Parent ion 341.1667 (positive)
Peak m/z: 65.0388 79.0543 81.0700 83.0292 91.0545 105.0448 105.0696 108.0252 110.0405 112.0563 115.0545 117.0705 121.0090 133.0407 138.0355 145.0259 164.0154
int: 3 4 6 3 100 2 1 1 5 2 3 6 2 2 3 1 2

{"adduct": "[M+H]+", "neutral_mass": "340.1587", "formula": "C20H21FN2O2", "fragments": "110.0405 C6H5FN+; 91.0545 C7H7+; 81.0700 C6H9+", "diagnostic_ions": "91.0545 = benzyl/tropylium", "rdbe": "11", "groups": "amide, benzene ring, aryl fluoride", "smiles": "NC(=O)c1cc(NC(=O)C2CCCC2Cc2ccccc2)ccc1F", "name": "5-(2-benzylcyclopentaneamido)-2-fluorobenzamide", "instrument": "Bruker timsTOF Pro 2", "collision_energy": "60 eV", "ccs": "179.6"}
